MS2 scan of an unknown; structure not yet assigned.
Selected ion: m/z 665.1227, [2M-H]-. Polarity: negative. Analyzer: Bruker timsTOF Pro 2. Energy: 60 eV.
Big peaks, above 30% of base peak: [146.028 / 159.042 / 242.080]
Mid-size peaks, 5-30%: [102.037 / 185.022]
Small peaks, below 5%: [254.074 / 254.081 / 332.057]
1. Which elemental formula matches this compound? C14H14F3NO3S
2. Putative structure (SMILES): S1CCC(NC(=O)Cc2ccc(C(F)(F)F)cc2)(C(=O)O)C1
